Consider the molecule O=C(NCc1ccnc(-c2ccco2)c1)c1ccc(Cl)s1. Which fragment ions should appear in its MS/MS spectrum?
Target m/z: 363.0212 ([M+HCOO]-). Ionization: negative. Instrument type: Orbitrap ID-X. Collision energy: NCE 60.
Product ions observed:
44.9976 9
80.9798 46 C4HS-
116.9564 100
144.0447 11
